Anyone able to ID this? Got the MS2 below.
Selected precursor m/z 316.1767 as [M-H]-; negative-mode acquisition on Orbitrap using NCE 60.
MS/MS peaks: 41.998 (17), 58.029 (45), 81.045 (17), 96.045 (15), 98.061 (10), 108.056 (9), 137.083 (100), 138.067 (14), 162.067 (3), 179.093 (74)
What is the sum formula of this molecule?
C16H23N5O2
What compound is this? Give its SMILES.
O=C(CC1CCCC(=O)N1)NCc1nnc(C2CC2)n1C1CC1
